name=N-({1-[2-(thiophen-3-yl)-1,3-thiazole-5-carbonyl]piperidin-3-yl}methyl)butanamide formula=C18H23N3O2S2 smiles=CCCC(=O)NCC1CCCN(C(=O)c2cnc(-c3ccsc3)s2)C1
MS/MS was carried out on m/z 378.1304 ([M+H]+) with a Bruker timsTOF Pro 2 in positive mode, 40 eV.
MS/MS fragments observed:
BEGIN PEAKS
96.0810|4% "C6H10N+"
98.0972|5% "C6H12N+"
124.0762|4% "C7H10NO+"
141.1027|19% "C7H13N2O+"
165.9786|53% "C7H4NS2+"
167.9940|3% "C7H6NS2+"
193.9737|100% "C8H4NOS2+"
291.0625|5% "C14H15N2OS2+"
308.0897|4% "C14H18N3OS2+"
END PEAKS
